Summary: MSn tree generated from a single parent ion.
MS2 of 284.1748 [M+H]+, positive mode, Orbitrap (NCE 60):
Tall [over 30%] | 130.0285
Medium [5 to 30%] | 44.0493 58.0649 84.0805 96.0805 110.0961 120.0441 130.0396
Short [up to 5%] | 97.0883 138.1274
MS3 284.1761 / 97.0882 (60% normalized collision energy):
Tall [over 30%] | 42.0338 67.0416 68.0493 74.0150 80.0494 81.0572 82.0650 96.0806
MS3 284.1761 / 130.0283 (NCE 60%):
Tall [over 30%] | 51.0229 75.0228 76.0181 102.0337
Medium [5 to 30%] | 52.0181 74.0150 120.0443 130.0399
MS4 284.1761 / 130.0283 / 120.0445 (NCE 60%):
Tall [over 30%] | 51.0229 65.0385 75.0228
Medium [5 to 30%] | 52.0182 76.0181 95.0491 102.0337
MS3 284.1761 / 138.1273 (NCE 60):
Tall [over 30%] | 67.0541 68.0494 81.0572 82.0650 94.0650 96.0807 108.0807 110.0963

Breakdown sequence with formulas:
C17H22N3O+, minus C11H11N2O gives C6H11N+
C17H22N3O+, minus C9H18N2 gives C8H4NO+
C17H22N3O+, minus C8H6N2O gives C9H16N+
formula	C17H21N3O
smiles	CN1CCCC2CN(C(=O)c3cccc(C#N)c3)CCC21
